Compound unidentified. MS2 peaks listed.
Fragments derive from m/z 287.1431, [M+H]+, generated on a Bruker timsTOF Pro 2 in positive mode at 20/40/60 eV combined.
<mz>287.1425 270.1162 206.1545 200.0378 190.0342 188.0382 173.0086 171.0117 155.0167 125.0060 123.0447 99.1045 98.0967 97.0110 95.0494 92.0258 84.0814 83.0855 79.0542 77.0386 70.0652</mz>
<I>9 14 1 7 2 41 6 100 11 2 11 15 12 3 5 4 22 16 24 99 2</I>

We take [M+H]+, so the intact neutral weighs 287.1431 - 1.0073 = 286.1358 Da.
26 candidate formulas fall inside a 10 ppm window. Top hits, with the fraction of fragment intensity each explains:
C13H20ClFN4 -0.8 ppm, 90%
C11H16F2N6O +1.6 ppm, 92%
C13H22N2O3S +2.5 ppm, 98%
m/z 97.0110 cannot arise from C11H16F2N6O, but from C13H22N2O3S it is readily C5H5S+.
C13H22N2O3S (+2.5 ppm, RDBE 4) gives the best fit to the product ions.
Main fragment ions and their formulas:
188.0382 C7H10NO3S+, loss of C6H13N
171.0117 C7H7O3S+, loss of C6H16N2
84.0814 C5H10N+, loss of C8H13NO3S
79.0542 C6H7+, loss of C7H16N2O3S
77.0386 C6H5+, loss of C7H18N2O3S; phenyl
Taken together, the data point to CCC(N)(CC)CNS(=O)(=O)c1ccccc1OC (C13H22N2O3S).
